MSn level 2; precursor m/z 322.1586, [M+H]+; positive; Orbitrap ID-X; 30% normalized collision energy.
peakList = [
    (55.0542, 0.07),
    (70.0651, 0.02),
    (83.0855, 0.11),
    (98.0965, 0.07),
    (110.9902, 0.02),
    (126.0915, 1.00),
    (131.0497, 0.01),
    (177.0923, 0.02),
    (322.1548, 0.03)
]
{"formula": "C16H23N3O2S", "smiles": "O=C(c1cccs1)N1CCN(C(=O)N2CCCCCC2)CC1"}
